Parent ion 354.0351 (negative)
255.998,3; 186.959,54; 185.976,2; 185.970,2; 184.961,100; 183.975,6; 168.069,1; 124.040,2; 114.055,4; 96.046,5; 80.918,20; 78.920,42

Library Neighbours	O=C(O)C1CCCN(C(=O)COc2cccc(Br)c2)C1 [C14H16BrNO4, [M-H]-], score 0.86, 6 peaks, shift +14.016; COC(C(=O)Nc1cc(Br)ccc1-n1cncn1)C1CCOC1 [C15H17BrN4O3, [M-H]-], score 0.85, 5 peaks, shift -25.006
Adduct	[M-H]-
Neutral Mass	355.0419
Formula	C15H18BrNO4
Diagnostic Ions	78.920 = bromide
Rdbe	7
Groups	carboxylic acid; amide; benzene ring; aryl bromide
Smiles	Cc1ccc(OC(C)C(=O)NC2CC(C(=O)O)C2)c(Br)c1
Instrument	Bruker timsTOF Pro 2
Collision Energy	40 eV
Ccs	176.5
